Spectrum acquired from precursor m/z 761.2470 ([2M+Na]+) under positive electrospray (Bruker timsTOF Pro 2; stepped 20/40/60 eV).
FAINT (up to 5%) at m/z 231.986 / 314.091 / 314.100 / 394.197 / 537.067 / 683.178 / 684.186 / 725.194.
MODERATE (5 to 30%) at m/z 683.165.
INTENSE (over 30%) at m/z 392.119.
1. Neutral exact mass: 369.1300
2. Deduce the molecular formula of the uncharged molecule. C17H18F3N3O3
3. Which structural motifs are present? amide, alcohol, benzene ring, piperidine, pyrrolidine, imidazole, trifluoromethyl
4. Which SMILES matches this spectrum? C1C(O)CC2CCC1N2C(=O)c1ccc2c(c1)[nH]c(=O)n2CC(F)(F)F
